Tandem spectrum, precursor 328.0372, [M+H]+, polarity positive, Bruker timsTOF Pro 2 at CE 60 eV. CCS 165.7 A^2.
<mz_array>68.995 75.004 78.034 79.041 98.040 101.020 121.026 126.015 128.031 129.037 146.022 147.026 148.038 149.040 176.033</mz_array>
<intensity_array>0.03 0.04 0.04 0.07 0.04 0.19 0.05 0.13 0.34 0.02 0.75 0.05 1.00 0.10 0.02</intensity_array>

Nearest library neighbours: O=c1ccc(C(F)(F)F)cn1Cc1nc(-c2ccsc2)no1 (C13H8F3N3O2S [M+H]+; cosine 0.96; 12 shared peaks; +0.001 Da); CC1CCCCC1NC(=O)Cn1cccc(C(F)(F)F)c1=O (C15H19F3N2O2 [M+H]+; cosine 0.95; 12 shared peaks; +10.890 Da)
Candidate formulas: C12H11Cl2N5O2 (+2.9 ppm), C13H8F3N3O2S (+3.0 ppm), C10H4F3N7O3 (-8.7 ppm); 91 CHNOPSFCl formulas within 10 ppm
Formula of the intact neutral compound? C13H8F3N3O2S
Assign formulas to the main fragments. 148.038 C6H5F3N+, 146.022 C6H3F3N+, 128.031 C6H4F2N+
Q: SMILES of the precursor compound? O=c1c(C(F)(F)F)cccn1Cc1nc(-c2ccsc2)no1
